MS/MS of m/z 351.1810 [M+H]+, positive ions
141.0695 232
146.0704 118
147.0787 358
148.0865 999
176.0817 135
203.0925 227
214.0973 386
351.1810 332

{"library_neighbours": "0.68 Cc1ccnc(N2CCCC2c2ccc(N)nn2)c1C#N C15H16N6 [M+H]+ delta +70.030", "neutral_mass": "350.1743", "formula": "C20H22N4O2", "groups": "amide; alcohol; benzene ring; pyridine; pyrrolidine; pyrazole", "smiles": "n1c(C)cc(C(=O)N2CCC(CO)(c3ccccc3)C2)c2c(C)[nH]nc12", "instrument": "Orbitrap ID-X", "collision_energy": "NCE 45%"}
